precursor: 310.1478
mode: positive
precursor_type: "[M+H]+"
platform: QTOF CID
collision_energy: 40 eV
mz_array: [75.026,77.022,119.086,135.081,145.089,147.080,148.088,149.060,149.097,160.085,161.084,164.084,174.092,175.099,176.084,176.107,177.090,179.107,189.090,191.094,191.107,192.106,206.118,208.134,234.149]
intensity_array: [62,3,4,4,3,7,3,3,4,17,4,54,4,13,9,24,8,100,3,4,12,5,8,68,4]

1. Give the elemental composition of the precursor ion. C16H24NO3S+
2. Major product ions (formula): 208.134 C12H18NO2+, 179.107 C11H15O2+, 176.107 C11H14NO+, 164.084 C10H12O2+, 75.026 C3H7S+
3. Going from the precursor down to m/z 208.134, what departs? C4H6OS
4. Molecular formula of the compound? C16H23NO3S
5. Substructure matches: amide; methoxy; thioether; benzene ring
6. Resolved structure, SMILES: COc1cc2c(cc1OC)CCN(C(=O)C(C)SC)CC2
